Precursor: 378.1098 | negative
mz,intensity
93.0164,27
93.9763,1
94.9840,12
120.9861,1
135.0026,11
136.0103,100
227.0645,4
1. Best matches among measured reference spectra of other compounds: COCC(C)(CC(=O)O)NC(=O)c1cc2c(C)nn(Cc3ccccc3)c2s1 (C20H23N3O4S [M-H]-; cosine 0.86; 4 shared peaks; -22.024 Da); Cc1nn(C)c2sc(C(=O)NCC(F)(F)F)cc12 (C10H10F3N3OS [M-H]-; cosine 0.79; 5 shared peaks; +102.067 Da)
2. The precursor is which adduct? [M-H]-
3. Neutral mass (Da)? 379.1166
4. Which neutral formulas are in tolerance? C18H19F2N3O2S (+1.2 ppm), C17H21N3O5S (-8.2 ppm), C12H24F2NO8P (-9.7 ppm); 126 CHNOPSFCl formulas within 10 ppm
5. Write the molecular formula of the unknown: C18H19F2N3O2S
6. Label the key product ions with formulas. 227.0645 C13H11N2S-; 136.0103 C6H4N2S-; 135.0026 C6H3N2S-; 93.0164 C3H3F2O-
7. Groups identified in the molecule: amide; alcohol; benzene ring; thiophene; pyrazole
8. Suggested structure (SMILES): Cc1nn(Cc2ccccc2)c2sc(C(=O)NCCC(O)C(F)F)cc12
9. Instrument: Bruker timsTOF Pro 2
10. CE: 60 eV
11. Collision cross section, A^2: 195.5
